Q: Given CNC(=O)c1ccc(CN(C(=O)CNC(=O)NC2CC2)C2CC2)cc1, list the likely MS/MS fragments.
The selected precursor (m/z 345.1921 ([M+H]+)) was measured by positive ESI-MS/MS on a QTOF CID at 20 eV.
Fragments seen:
[288.1343,116] | [262.1558,1000] | [231.1133,60] | [205.1344,449] | [177.1027,109] | [148.0763,214] | [141.0663,167] | [113.0714,29]
